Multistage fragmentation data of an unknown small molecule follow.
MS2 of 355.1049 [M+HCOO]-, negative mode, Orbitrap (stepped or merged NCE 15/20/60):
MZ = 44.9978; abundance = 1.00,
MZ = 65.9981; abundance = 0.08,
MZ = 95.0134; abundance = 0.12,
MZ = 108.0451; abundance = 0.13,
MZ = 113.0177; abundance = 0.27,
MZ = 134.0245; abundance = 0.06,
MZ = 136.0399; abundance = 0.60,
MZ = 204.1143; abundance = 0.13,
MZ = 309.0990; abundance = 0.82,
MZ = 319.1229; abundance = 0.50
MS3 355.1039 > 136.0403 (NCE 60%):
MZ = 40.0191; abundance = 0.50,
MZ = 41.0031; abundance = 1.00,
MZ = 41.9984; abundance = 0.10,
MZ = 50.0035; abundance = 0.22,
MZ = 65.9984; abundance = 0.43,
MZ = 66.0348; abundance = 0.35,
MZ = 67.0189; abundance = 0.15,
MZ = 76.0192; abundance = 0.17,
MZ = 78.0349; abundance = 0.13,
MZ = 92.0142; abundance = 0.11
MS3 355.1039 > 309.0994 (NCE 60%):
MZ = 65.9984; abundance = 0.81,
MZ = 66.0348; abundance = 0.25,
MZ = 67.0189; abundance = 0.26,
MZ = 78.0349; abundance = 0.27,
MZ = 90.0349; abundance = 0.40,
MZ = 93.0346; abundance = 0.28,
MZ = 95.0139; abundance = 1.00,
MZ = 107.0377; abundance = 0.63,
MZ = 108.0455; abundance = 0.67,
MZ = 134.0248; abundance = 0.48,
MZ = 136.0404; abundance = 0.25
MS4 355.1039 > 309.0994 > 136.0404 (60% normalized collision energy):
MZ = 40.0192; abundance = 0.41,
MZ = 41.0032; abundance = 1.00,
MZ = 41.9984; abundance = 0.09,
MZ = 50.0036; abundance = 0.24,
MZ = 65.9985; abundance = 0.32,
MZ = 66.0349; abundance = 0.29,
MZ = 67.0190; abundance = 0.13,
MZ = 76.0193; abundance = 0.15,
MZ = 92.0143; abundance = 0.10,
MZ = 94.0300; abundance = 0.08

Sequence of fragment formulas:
C17H15N4O5- -(C10H9N3O3)-> C7H6NO2-
C17H15N4O5- -(CH2O2)-> C16H13N4O3- -(C9H7N3O)-> C7H6NO2-
{"formula": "C16H14N4O3", "smiles": "O=C(NCc1cnn2ccccc12)Nc1ccc2c(c1)OCO2"}
